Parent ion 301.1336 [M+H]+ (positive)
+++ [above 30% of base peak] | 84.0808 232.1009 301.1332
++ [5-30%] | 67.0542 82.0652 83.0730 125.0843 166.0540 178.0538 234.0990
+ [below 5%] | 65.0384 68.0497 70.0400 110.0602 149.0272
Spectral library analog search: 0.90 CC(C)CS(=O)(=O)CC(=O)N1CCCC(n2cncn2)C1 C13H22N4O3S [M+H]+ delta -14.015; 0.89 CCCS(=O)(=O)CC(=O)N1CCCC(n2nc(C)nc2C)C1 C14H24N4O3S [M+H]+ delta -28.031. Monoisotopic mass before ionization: 300.1256. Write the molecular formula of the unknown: C12H20N4O3S. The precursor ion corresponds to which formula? C12H21N4O3S+. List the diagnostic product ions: 84.0808 = tetrahydropyridinium (piperidine type). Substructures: amide, sulfone, piperidine. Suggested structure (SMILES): CCCS(=O)(=O)CC(=O)N1CCCC(n2cncn2)C1. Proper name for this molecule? 2-(propane-1-sulfonyl)-1-[3-(1H-1,2,4-triazol-1-yl)piperidin-1-yl]ethan-1-one. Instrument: Bruker timsTOF Pro 2. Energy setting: 20/40/60 eV combined. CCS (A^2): 162.1.
